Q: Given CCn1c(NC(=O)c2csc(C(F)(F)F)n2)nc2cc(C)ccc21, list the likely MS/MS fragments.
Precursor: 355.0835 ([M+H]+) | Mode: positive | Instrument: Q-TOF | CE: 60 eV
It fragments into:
202.0986 : 19; 184.0878 : 10; 179.9765 : 31; 176.1191 : 5; 174.0670 : 100
173.0591 : 6; 172.0516 : 7; 159.0436 : 12; 153.9941 : 7; 151.9783 : 6
148.0876 : 7; 147.0795 : 10; 146.0721 : 23; 133.9878 : 28; 131.0613 : 6
119.0611 : 3; 106.0658 : 5; 104.0500 : 4; 90.0157 : 2
